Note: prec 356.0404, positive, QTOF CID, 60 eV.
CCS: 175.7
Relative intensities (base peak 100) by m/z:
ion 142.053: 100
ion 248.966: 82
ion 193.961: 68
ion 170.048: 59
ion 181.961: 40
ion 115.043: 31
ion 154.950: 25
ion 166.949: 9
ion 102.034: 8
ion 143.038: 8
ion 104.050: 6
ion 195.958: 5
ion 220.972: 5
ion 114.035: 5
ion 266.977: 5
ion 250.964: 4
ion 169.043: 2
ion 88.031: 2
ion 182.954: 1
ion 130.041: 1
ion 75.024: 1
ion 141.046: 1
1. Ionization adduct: [M+H]+
2. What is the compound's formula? C17H14BrN3O
3. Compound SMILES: CN(C(=O)c1cn(-c2ccc(Br)cc2)cn1)c1ccccc1
